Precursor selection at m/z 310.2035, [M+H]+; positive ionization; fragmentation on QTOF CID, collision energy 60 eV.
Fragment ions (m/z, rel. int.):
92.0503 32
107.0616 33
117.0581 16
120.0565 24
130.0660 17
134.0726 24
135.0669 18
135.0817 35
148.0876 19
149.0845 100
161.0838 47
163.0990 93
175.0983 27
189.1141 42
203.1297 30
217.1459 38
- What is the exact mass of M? 309.1953
- Can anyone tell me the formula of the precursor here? C18H24N5+
- Identify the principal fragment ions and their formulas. 217.1459 C12H17N4+; 203.1297 C11H15N4+; 189.1141 C10H13N4+; 163.0990 C8H11N4+; 161.0838 C8H9N4+; 149.0845 C7H9N4+; 135.0817 C7H9N3+; 92.0503 C6H6N+
- Composition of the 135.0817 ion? C7H9N3+
- What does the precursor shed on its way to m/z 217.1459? C6H7N
- what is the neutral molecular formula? C18H23N5
- Rings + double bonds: 10
- Moieties: aniline nitrogen; pyridine; piperidine; pyrimidine
- Inferred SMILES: c1cncc(CC2CCN(c3cc(NC4CC4)ncn3)CC2)c1
